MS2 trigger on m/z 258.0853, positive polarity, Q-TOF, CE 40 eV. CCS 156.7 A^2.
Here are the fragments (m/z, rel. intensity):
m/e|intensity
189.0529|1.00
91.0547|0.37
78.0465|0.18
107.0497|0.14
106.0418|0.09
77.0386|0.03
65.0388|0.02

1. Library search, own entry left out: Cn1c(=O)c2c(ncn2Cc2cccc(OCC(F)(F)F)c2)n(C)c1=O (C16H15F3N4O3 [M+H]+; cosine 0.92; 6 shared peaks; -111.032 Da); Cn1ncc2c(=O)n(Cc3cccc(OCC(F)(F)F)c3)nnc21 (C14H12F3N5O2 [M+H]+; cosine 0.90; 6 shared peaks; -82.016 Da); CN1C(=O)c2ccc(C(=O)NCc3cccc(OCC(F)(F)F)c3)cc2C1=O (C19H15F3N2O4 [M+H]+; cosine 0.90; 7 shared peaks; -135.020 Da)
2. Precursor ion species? [M+H]+
3. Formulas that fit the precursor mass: C6H16FN5OS2 (0.0 ppm), C11H10F3N3O (+1.7 ppm), C8H20ClN3S2 (-2.7 ppm), C9H15F3NO2P (-4.8 ppm); 21 CHNOPSFCl formulas within 10 ppm
4. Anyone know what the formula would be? C11H10F3N3O
5. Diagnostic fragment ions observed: 91.0547 = benzyl/tropylium; 77.0386 = phenyl
6. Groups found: benzene ring, trifluoromethyl
7. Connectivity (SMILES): c1(Cn2ccnn2)cccc(OCC(F)(F)F)c1
